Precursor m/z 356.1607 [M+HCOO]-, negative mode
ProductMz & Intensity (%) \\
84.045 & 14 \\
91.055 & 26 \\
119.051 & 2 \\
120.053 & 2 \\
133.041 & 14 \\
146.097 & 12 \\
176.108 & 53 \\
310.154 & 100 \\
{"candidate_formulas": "C15H25ClF3N (-0.9 ppm), C18H21N3O2 (-2.8 ppm), C10H23ClFN7O (-3.8 ppm); 23 CHNOPSFCl formulas within 10 ppm", "formula": "C18H21N3O2", "fragments": "310.154 C18H20N3O2-, 176.108 C11H14NO-, 91.055 C7H7-", "smiles": "O=C(NCc1cccnc1)N1CCOC(Cc2ccccc2)C1", "name": "2-benzyl-N-[(pyridin-3-yl)methyl]morpholine-4-carboxamide", "instrument": "Bruker timsTOF Pro 2", "collision_energy": "stepped 20/40/60 eV", "ccs": "200.1"}
